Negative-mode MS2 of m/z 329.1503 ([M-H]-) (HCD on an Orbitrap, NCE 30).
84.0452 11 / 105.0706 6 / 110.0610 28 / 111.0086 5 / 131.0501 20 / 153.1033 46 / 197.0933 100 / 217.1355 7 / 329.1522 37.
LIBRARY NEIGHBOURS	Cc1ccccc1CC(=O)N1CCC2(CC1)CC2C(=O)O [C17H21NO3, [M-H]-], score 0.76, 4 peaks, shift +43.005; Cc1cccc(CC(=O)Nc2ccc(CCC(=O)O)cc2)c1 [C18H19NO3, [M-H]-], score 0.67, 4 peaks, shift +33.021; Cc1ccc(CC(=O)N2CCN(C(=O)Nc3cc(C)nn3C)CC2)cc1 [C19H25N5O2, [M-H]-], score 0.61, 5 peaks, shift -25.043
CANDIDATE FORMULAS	C18H22N2O4 (-1.2 ppm), C14H26F3O3P (+1.2 ppm), C18H28ClFS (-2.6 ppm), C11H22N8O2S (-3.2 ppm); 24 CHNOPSFCl formulas within 5 ppm
FORMULA	C18H22N2O4
SMILES	Cc1ccc(CC(=O)N2CCN(C(=O)C3CC3C(=O)O)CC2)cc1
